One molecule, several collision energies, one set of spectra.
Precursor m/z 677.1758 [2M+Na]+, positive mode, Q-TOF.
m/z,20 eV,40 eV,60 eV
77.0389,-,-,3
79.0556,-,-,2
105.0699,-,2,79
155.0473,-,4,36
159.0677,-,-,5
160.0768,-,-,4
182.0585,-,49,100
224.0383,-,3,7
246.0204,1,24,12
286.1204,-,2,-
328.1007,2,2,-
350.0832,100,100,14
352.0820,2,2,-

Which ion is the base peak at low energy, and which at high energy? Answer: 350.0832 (C18H17NNaO3S+) and 182.0585 (C10H9NNaO+), respectively.
Q: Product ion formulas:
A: 350.0832 C18H17NNaO3S+, 246.0204 C10H9NNaO3S+, 182.0585 C10H9NNaO+, 105.0699 C8H9+
Q: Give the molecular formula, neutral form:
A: C18H17NO3S
Q: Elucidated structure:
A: CC(c1ccccc1)S(=O)(=O)Cc1cc(-c2ccccc2)on1
